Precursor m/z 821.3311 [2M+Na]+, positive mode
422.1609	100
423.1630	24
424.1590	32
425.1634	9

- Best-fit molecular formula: C22H26ClN3O2
- Rings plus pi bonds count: 11
- Instrument: Bruker timsTOF Pro 2
- Collision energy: 40 eV
- CCS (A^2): 284.8
